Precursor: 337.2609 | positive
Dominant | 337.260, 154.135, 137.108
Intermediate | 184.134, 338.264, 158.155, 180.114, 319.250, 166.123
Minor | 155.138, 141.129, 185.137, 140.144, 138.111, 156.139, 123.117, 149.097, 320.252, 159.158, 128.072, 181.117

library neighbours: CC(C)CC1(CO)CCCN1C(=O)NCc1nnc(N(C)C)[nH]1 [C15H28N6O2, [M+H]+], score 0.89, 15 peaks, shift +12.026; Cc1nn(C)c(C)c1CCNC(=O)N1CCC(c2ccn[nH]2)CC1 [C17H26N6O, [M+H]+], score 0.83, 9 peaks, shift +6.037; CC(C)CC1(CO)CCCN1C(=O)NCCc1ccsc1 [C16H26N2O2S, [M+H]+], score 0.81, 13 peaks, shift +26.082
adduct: [M+H]+
neutral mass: 336.2525
candidate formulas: C15H33FN4O3 (-0.1 ppm), C11H32N10S (+1.2 ppm), C16H37N2O3P (-1.7 ppm), C18H32N4O2 (+3.3 ppm), C13H30F2N8 (-7.5 ppm); 11 CHNOPSFCl formulas within 10 ppm
formula: C18H32N4O2
precursor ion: C18H33N4O2+
smiles: Cc1nn(C)c(C)c1CCNC(=O)N1CCCC1(CO)CC(C)C
name: 2-(hydroxymethyl)-2-(2-methylpropyl)-N-[2-(1,3,5-trimethyl-1H-pyrazol-4-yl)ethyl]pyrrolidine-1-carboxamide
instrument: Bruker timsTOF Pro 2
collision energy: 20 eV
ccs: 176.9
